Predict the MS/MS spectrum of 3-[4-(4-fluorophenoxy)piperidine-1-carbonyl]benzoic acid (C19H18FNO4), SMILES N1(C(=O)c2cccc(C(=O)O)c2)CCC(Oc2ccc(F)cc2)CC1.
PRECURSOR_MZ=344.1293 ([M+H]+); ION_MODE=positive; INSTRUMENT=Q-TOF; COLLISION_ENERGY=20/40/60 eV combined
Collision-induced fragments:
**over 30%** 149.024, 344.130 [C19H19FNO4+]
**5 to 30%** 121.029 [C7H5O2+], 232.098
**up to 5%** 93.034 [C6H5O+]
Ion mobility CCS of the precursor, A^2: 186.4
